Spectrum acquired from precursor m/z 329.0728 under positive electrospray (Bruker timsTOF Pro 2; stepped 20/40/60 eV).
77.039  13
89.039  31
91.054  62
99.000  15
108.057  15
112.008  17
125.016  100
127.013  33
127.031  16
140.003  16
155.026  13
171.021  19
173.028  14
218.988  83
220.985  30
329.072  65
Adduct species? [M+H]+
Determine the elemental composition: C14H17ClN2O3S
Which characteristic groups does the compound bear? methoxy; benzene ring; imidazole; aryl chloride
Top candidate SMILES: S(=O)(=O)(c1cc(Cl)c(C)cc1OC)n1ccnc1C(C)C
